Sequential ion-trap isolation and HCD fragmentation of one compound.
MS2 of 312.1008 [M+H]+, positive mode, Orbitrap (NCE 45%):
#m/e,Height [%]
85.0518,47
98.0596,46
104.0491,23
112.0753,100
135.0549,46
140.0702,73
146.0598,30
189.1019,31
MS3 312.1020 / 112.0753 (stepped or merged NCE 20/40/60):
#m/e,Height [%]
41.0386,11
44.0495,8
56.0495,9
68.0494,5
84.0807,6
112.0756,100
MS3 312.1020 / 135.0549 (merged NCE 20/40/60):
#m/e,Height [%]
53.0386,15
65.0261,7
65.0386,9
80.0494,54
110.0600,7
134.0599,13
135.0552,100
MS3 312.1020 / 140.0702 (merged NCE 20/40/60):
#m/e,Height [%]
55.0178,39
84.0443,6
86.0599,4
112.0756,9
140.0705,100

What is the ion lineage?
C13H18N3O4S+, minus C7H8N2O3S gives C6H10NO+
C13H18N3O4S+, minus C6H11NO3S gives C7H7N2O+
C13H18N3O4S+, minus C6H8N2O2S gives C7H10NO2+
Anyone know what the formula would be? C13H17N3O4S
Canonical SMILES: CNS(=O)(=O)c1ccc(C(=O)N2CCOCC23CC3)cn1
